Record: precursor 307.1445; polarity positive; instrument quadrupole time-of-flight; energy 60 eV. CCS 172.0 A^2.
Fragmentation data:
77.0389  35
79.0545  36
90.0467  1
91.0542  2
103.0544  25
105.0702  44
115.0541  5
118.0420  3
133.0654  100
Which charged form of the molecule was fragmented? [M+H]+
Enter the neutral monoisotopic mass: 306.1368
Peak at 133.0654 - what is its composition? C9H9O+
Which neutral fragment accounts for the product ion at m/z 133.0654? C10H10N2O
Give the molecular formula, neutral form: C19H18N2O2
Key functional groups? benzene ring; pyrimidine
2D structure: Cc1ccc2nc(CCc3ccc4c(c3)CCO4)[nH]c(=O)c2c1
